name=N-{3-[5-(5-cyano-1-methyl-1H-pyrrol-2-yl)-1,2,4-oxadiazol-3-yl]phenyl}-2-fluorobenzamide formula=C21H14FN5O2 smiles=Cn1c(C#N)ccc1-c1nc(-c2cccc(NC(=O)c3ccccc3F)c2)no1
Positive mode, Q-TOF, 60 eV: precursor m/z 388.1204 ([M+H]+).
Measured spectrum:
75.023 28
78.034 200
95.030 168
105.045 185
123.025 302
133.040 999
